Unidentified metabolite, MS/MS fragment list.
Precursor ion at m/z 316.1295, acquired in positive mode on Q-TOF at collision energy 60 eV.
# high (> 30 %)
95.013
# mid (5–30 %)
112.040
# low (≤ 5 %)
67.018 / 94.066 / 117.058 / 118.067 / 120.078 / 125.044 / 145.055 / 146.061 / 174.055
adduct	[M+H]+
formula	C16H17N3O4
smiles	O=C(NC)c1cccc(NC(=O)CCNC(=O)c2ccco2)c1
